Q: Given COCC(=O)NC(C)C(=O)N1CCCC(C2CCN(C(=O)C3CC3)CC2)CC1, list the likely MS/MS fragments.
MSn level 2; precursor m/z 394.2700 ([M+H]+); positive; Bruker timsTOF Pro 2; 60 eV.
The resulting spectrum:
251.2117 4 C15H27N2O+
209.1663 4 C12H21N2O+
183.1864 100 C11H23N2+
181.1711 4 C11H21N2+
166.1600 31 C11H20N+
154.1600 7 C10H20N+
150.1296 2 C10H16N+
137.1334 3 C10H17+
123.1182 2 C9H15+
116.0712 10 C5H10NO2+
98.0968 4 C6H12N+
95.0863 5 C7H11+
88.0771 4 C4H10NO+
84.0821 5 C5H10N+
82.0660 3 C5H8N+
81.0713 6 C6H9+
69.0347 4 C4H5O+
CCS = 189.5
